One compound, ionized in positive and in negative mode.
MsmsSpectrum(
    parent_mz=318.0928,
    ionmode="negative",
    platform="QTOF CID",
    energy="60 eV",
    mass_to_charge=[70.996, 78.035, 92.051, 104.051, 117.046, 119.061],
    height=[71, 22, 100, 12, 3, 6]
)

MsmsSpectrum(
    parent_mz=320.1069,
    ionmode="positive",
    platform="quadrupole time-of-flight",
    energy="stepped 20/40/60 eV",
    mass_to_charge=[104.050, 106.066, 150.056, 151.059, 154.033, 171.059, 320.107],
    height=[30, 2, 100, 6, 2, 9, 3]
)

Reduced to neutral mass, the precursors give 319.1001 from 318.0928 as [M-H]-, 319.0996 from 320.1069 as [M+H]+.
{"formula": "C15H17N3O3S", "fragments": "from the [M-H]- precursor, 119.061 C7H7N2-, 104.051 C7H6N-, 92.051 C6H6N-, 78.035 C5H4N-", "smiles": "Cc1nc(CC)sc1C(=O)NC(Cc1ccncc1)C(=O)O", "name": "2-[(2-ethyl-4-methyl-1,3-thiazol-5-yl)formamido]-3-(pyridin-4-yl)propanoic acid"}
